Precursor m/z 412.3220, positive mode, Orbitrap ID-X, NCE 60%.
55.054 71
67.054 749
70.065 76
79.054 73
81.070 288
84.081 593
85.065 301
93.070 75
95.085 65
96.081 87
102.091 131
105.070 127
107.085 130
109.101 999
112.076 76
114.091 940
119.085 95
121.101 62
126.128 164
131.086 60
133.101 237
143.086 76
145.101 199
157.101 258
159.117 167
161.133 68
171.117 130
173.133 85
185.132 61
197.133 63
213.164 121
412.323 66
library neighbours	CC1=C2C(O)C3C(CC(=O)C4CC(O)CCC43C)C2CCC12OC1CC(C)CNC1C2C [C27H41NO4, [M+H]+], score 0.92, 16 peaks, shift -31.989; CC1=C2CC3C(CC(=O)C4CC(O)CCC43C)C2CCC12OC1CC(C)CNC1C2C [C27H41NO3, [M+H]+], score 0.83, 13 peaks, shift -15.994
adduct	[M+H]+
formula	C27H41NO2
precursor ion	C27H42NO2+
fragments	114.091 C6H12NO+, 109.101 C8H13+, 67.054 C5H7+
class	Lipids and lipid-like molecules > Steroids and steroid derivatives
name	Cyclopamine
smiles	CC1=C2CC3C(CC=C4CC(O)CCC43C)C2CCC12OC1CC(C)CNC1C2C
reported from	Veratrum dahuricum, Veratrum californicum, Veratrum grandiflorum
